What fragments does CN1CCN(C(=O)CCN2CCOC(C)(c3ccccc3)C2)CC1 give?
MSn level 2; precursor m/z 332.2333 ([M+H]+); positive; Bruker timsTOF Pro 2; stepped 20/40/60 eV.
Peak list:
strong (>30%): 190.124 332.234
medium (5-30%): 91.055 115.055 117.071 155.119 160.113
weak (<5%): 144.082
